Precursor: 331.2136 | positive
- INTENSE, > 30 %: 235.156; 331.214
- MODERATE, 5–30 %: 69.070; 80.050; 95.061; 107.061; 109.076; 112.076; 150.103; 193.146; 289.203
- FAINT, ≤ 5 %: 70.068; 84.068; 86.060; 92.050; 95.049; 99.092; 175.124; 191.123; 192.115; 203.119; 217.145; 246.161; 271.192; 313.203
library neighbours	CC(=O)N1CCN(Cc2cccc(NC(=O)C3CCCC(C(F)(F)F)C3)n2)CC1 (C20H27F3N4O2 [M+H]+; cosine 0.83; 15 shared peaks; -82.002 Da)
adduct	[M+H]+
neutral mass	330.2056
formula	C18H26N4O2
rdbe	8
smiles	CC(=O)N1CCN(Cc2cccc(NC(=O)C3CCCC3)n2)CC1
name	N-{6-[(4-acetylpiperazin-1-yl)methyl]pyridin-2-yl}cyclopentanecarboxamide
instrument	Bruker timsTOF Pro 2
collision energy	20/40/60 eV combined
ccs	183.8
